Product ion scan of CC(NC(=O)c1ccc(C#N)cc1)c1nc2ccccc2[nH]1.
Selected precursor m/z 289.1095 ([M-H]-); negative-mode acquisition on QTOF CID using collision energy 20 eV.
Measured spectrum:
high: 143.0617; 145.0407; 289.1098 | mid: 161.0724 | low: 117.0456
Ion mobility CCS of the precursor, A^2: 172.6
